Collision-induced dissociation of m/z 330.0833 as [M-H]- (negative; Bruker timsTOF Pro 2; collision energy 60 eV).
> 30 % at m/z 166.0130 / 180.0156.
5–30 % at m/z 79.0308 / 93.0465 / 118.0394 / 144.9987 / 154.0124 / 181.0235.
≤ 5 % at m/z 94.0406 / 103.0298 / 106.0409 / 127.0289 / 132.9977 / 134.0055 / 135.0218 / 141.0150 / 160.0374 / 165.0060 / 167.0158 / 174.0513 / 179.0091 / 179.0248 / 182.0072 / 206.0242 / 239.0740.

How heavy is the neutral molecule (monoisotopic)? 331.0903
Looking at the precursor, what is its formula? C15H13FN5OS-
Major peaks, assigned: 181.0235 C8H6FN2S-; 180.0156 C8H5FN2S-; 166.0130 C8H5FNS-
Identify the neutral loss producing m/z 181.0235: C7H7N3O
What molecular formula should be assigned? C15H14FN5OS
How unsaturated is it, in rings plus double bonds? 11
Any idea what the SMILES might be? Cc1cc2sc(NC(=O)N(C)Cc3cnccn3)nc2cc1F
